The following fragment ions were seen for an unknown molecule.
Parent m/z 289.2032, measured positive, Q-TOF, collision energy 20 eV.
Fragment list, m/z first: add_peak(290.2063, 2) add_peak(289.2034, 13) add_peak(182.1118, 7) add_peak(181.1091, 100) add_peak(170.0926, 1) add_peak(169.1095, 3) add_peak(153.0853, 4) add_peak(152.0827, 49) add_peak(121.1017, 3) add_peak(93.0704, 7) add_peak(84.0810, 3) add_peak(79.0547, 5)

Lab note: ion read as [M+H]+, so M = 289.2032 - 1.0073 = 288.1959 Da.
How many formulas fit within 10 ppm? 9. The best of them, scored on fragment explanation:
C13H25FN4O2 -0.8 ppm, 11%
C16H24N4O +3.2 ppm, 92%
C16H32S2 +4.8 ppm, 54%
Second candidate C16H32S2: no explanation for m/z 152.0827. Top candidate C16H24N4O: C7H10N3O+.
In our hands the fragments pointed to C16H24N4O: +3.2 ppm, RDBE 7.
Major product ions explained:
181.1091 C8H13N4O+, loss of C8H12
152.0827 C7H10N3O+, loss of C9H15N
121.1017 C9H13+, loss of C7H12N4O
93.0704 C7H9+, loss of C9H16N4O
79.0547 C6H7+, loss of C10H18N4O
Substructures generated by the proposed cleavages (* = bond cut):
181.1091 *CN(*)C(=O)c1nnn(C(C)C)c1C
152.0827 *C(=O)c1nnn(C(C)C)c1C
121.1017 *CC(C1CC1)C(*)C1CC1
Best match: 4-(2,3-dicyclopropylazetidine-1-carbonyl)-5-methyl-1-(propan-2-yl)-1H-1,2,3-triazole (C16H24N4O), SMILES Cc1c(C(=O)N2CC(C3CC3)C2C2CC2)nnn1C(C)C
